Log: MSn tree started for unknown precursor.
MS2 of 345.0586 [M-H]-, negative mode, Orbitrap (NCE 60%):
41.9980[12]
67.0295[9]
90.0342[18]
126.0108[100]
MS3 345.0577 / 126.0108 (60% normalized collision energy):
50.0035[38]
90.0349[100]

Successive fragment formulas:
C16H14ClN4OS-, minus C10H9N3OS gives C6H5ClN-
Which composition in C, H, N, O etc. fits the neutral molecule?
C16H15ClN4OS
Molecular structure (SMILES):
O=C(NCC(c1ccsc1)n1cccn1)Nc1ccccc1Cl
What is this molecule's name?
1-(2-chlorophenyl)-3-[2-(1H-pyrazol-1-yl)-2-(thiophen-3-yl)ethyl]urea
